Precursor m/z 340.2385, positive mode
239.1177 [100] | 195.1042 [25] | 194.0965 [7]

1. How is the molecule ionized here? [M+H]+
2. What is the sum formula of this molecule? C21H29N3O
3. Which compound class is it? Organoheterocyclic compounds > Pyridines and derivatives > Pheniramines
4. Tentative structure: CC(C)N(CCC(C(N)=O)(c1ccccc1)c1ccccn1)C(C)C
5. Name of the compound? disopyramide
6. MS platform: Orbitrap ID-X
7. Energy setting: NCE 30
